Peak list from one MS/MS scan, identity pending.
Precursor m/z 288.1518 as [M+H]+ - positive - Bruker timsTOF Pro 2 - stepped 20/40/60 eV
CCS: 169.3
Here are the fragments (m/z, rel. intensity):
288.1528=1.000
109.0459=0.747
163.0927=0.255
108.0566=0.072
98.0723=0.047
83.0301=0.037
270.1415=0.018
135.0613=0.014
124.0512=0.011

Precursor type [M+H]+; M(neutral) = 288.1518 - 1.0073 = 287.1445 Da.
Taking C16H18FN3O from the 16 candidates at 10 ppm (+3.9 ppm error, RDBE 9).
My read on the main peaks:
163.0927 C11H12F+, loss of C5H7N3O
109.0459 C7H6F+, loss of C9H13N3O; fluorobenzyl
98.0723 C4H8N3+, loss of C12H11FO
Final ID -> Cn1ccc(NC(=O)C2(c3cccc(F)c3)CCCC2)n1 | C16H18FN3O
